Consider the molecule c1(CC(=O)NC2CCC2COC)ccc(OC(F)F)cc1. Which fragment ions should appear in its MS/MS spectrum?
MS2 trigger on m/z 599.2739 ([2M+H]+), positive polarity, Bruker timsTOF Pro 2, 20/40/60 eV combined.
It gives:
67.0537	3	C5H7+
84.0809	56	C5H10N+
107.0498	3
157.0443	20
202.0648	3
268.1146	62	C14H16F2NO2+
300.1411	100	C15H20F2NO3+
Collision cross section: 244.2
